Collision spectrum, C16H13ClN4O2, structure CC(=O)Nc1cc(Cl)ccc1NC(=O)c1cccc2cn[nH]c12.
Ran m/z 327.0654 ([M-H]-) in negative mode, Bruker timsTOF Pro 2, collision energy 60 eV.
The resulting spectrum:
**30-100%** 231.0679 [C14H7N4-]	267.0445 [C14H8ClN4-]
**5-30%** 117.0464 [C7H5N2-]
**0-5%** 131.0242 [C7H3N2O-]	129.0440 [C8H5N2-]	129.0473
